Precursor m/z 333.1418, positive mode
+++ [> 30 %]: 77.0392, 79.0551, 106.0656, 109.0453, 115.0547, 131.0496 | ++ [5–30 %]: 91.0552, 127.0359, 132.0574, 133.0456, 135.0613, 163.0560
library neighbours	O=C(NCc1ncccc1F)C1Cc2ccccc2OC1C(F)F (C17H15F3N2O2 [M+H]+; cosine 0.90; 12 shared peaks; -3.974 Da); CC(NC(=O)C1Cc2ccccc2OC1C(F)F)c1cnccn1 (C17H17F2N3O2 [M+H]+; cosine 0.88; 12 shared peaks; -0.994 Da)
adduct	[M+H]+
formula	C18H18F2N2O2
precursor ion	C18H19F2N2O2+
smiles	Cc1ccnc(CNC(=O)C2Cc3ccccc3OC2C(F)F)c1
instrument	Bruker timsTOF Pro 2
collision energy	60 eV
ccs	175.1
